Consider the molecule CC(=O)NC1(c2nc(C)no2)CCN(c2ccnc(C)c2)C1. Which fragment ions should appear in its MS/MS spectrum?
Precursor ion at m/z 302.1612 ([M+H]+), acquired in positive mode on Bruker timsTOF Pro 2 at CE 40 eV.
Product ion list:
large: 121.077	159.092	176.119	187.088	218.130	229.109	243.124	260.151 | medium: 109.077	161.107	200.118	201.116
Collision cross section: 174.1
